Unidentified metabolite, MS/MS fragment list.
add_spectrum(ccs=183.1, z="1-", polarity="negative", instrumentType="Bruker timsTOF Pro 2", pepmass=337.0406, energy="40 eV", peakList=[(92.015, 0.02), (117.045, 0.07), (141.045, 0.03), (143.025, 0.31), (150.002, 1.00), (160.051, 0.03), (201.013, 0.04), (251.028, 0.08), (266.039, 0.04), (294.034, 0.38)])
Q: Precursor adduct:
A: [M-H]-
Q: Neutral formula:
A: C16H10N4O3S
Q: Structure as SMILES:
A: c1nnc(-c2cccc(NC(=O)c3csc(-c4ccoc4)n3)c2)o1
